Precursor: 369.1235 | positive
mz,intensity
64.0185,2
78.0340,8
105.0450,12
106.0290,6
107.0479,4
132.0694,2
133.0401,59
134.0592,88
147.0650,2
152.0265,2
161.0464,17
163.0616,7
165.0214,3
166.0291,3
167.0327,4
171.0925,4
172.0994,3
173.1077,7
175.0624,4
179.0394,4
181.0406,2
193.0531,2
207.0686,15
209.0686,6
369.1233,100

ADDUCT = [M+H]+
CANDIDATE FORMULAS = C15H26ClFN2OS2 (+0.8 ppm), C10H19Cl2FN10 (+1.9 ppm), C18H17ClN6O (+2.7 ppm), C13H22F2N4O2S2 (+2.7 ppm); 118 CHNOPSFCl formulas within 10 ppm
FORMULA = C18H17ClN6O
FRAGMENTS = 207.0686 C11H12ClN2+, 163.0616 C7H7N4O+, 161.0464 C7H5N4O+, 105.0450 C6H5N2+, 78.0340 C5H4N+
GROUPS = amide, aniline nitrogen, benzene ring, pyridine, aryl chloride
SMILES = Cn1nnc2cc(C(=O)N3CCN(C4CC4)c4cc(Cl)ccc43)cnc21
INSTRUMENT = Bruker timsTOF Pro 2
COLLISION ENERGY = 20/40/60 eV combined
CCS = 186.7
